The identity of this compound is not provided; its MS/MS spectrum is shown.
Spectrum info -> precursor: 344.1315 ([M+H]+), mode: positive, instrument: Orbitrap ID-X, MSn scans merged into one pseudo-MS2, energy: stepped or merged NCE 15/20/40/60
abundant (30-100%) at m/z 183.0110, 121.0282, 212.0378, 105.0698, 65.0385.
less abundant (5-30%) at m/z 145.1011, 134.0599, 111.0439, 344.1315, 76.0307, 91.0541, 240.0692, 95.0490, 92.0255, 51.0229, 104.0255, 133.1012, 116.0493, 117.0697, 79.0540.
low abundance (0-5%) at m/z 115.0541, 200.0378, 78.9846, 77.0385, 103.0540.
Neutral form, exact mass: 343.1242. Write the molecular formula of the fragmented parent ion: C19H22NO3S+. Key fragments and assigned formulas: 212.0378 C9H10NO3S+; 183.0110 C8H7O3S+; 65.0385 C5H5+. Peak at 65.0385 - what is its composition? C5H5+. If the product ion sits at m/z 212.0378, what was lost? C10H12. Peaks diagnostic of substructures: 91.0541 = benzyl/tropylium. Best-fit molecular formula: C19H21NO3S. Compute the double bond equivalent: 10. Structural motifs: amide, sulfone, benzene ring. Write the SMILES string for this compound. CC1(C)CN(C(=O)c2ccc(S(C)(=O)=O)cc2)C1c1ccccc1.
